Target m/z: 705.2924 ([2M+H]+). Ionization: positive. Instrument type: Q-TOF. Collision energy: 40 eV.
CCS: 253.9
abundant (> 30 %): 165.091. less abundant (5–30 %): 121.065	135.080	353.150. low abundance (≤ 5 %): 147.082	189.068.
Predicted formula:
C20H20N2O4
Product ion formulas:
353.150 C20H21N2O4+; 165.091 C10H13O2+; 135.080 C9H11O+; 121.065 C8H9O+
Molecular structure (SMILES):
COc1ccc(C(CCO)NC(=O)c2c[nH]c(=O)c3ccccc23)cc1
